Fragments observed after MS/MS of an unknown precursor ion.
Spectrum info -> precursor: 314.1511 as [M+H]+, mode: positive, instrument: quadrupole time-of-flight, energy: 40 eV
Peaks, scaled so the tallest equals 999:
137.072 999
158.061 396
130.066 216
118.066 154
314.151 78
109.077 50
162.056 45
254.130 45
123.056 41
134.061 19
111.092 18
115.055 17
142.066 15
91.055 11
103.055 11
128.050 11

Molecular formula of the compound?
C17H19N3O3
Compound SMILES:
CCc1cc(C(=O)N2CC(CC(=O)O)c3ccccc32)n(C)n1
